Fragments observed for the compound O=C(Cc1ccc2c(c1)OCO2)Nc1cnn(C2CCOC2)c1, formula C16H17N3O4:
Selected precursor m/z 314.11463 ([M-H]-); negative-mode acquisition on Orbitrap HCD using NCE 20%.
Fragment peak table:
LOW ABUNDANCE (≤ 5 %) at m/z 107.04970 [C7H7O-] / 109.02872 [C6H5O2-] / 152.08209 [C7H10N3O-].
LESS ABUNDANT (5–30 %) at m/z 108.01981 [C4H2N3O-] / 135.04450 [C8H7O2-].
ABUNDANT (> 30 %) at m/z 314.11466 [C16H16N3O4-].
